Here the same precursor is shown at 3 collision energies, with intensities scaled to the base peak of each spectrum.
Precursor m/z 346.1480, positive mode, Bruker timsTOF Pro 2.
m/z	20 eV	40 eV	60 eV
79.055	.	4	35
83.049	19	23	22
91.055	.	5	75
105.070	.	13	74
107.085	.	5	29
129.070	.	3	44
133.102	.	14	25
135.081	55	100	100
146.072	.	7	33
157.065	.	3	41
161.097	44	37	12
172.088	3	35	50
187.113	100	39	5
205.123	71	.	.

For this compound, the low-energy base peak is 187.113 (C13H15O+) and the high-energy base peak is 135.081 (C9H11O+).
Fragmented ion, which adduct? [M+H]+
What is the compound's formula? C19H23NO3S
SMILES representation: Cc1ccc(CNC(=O)Cc2cccs2)c(OCC2CCOC2)c1
